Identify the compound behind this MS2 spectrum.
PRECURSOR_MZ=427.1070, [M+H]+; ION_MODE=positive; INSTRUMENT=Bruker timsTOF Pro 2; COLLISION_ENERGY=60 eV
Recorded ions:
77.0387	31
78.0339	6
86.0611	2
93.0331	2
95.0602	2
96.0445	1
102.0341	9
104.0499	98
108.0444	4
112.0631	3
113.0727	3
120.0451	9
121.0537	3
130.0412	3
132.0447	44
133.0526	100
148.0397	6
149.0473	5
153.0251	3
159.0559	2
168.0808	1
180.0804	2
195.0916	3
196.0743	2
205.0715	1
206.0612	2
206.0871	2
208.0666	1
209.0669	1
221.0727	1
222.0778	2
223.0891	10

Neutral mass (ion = [M+H]+): 427.1070 - 1.0073 = 426.0997 Da.
275 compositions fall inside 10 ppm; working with C20H18N4O5S (-0.2 ppm; RDBE 14).
Taking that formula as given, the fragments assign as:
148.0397 C8H6NO2+, loss of C12H13N3O3S
132.0447 C8H6NO+, loss of C12H13N3O4S
120.0451 C7H6NO+, loss of C13H13N3O4S
104.0499 C7H6N+, loss of C13H13N3O5S
102.0341 C7H4N+, loss of C13H15N3O5S
78.0339 C5H4N+, loss of C15H15N3O5S
77.0387 C6H5+, loss of C14H14N4O5S; phenyl
Substructures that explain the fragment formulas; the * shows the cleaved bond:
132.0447 *COc1ccccc1C#N
120.0451 *Oc1ccccc1C#N
104.0499 *c1ccccc1C#N
102.0341 *c1ccccc1C#N
Verdict: c1(C#N)ccccc1OCC(=O)Nc1ccc(S(=O)(=O)Nc2onc(C)c2C)cc1 (formula C20H18N4O5S).
